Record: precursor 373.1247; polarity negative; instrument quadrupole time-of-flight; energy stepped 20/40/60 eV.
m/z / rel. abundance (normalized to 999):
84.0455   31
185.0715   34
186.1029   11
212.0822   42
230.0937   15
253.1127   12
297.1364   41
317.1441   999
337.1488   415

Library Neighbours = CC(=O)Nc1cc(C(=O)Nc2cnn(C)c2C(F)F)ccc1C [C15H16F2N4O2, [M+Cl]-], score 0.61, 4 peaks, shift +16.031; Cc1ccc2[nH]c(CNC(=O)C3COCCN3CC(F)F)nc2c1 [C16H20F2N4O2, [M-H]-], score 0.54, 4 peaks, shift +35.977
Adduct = [M+Cl]-
Candidate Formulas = C16H20F2N4O2 (-0.4 ppm), C13H21F3N4O3 (-3.8 ppm), C9H17F3N10O (+4.2 ppm), C14H19F5N4 (+6.8 ppm); 47 CHNOPSFCl formulas within 10 ppm
Formula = C16H20F2N4O2
Fragments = 337.1488 C16H19F2N4O2-, 317.1441 C16H18FN4O2-, 297.1364 C16H17N4O2-, 212.0822 C12H10N3O-, 185.0715 C11H9N2O-, 84.0455 C4H6NO-
Smiles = Cc1ccc(-n2cc(NC(=O)N(CCO)CC(F)F)cn2)c(C)c1
